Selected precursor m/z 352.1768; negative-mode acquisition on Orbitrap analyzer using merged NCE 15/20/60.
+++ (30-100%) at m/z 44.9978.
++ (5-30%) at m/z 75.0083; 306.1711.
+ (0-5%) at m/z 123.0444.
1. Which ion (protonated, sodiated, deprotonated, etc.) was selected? [M+HCOO]-
2. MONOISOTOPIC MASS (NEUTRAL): 307.1784
3. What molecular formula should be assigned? C17H25NO4
4. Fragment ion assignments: 306.1711 C17H24NO4-
5. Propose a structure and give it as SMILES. COc1cccc(OCC(=O)NCC(O)C2CCCCC2)c1
